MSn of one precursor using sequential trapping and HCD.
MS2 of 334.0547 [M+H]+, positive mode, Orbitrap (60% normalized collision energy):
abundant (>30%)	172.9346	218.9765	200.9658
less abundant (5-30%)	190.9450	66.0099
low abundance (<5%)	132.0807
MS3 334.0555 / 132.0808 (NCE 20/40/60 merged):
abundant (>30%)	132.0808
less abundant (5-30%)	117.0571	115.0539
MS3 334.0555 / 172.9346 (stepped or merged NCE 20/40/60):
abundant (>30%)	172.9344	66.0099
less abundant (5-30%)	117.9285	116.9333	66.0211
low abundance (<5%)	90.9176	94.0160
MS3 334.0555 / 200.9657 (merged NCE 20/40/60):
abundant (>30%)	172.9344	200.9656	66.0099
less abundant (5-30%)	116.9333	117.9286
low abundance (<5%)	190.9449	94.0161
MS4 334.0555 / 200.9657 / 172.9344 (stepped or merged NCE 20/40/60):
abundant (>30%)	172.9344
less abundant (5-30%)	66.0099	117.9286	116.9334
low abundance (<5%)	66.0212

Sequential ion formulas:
C15H17BrN3O+, minus C6H7BrN2O gives C9H10N+
C15H17BrN3O+, minus C11H15N gives C4H2BrN2O+
C15H17BrN3O+, minus C9H11N gives C6H6BrN2O+, minus C2H4 gives C4H2BrN2O+
Molecular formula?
C15H16BrN3O
Can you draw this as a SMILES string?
CCn1cc(Br)c(C(=O)Nc2ccc3c(c2)CCC3)n1
Common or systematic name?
4-bromo-N-(2,3-dihydro-1H-inden-5-yl)-1-ethyl-1H-pyrazole-3-carboxamide
